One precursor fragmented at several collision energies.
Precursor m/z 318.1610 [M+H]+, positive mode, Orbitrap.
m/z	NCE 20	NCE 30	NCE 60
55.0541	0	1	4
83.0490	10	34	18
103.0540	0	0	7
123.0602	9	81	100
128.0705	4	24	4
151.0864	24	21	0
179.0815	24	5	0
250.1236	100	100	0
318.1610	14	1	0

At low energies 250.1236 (C14H17FNO2+) dominates the spectrum; 123.0602 (C8H8F+) does so at high energies.
Fragments	250.1236 C14H17FNO2+; 179.0815 C9H11N2O2+; 151.0864 C8H11N2O+; 128.0705 C6H10NO2+; 123.0602 C8H8F+; 83.0490 C5H7O+
Formula	C17H20FN3O2
Smiles	Cc1ccc(CNC(=O)C2OCCC2Cn2cccn2)cc1F
